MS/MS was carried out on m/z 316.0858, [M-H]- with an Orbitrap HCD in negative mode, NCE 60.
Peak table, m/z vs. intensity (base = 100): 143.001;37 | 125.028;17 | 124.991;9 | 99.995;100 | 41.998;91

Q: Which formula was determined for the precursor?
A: C16H15ClN3O2-
Q: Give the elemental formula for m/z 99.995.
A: C4H3ClN-
Q: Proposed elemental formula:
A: C16H16ClN3O2
Q: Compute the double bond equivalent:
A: 10
Q: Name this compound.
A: rac-4-chloro-N-[(2R,3S)-6-oxo-2-phenylpiperidin-3-yl]-1H-pyrrole-2-carboxamide
Q: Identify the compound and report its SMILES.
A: O=C1CCC(NC(=O)c2cc(Cl)c[nH]2)C(c2ccccc2)N1
